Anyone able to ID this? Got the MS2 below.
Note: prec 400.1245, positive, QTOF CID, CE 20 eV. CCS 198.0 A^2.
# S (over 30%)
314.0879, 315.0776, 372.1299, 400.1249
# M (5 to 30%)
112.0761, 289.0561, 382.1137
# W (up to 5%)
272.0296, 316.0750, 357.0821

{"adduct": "[M+H]+", "formula": "C19H18FN5O2S", "smiles": "CC1(C)C(=O)NCCN1C(=O)c1nc(-c2cccs2)n(-c2ccc(F)cc2)n1"}
